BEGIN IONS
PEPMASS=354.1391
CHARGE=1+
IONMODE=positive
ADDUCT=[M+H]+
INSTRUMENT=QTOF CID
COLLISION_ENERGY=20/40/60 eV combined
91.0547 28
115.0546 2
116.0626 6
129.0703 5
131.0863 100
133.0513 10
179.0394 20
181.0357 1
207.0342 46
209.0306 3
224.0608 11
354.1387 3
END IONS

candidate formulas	C18H19N5OS (+2.2 ppm), C10H17F6N5O2 (+9.0 ppm), C8H20F4N7O2P (-9.6 ppm), C18H24FNOS2 (+9.9 ppm); 67 CHNOPSFCl formulas within 10 ppm
formula	C18H19N5OS
smiles	Cn1ncc2c(SCC(=O)NC3CCCc4ccccc43)ncnc21
name	2-({1-methyl-1H-pyrazolo[3,4-d]pyrimidin-4-yl}sulfanyl)-N-(1,2,3,4-tetrahydronaphthalen-1-yl)acetamide
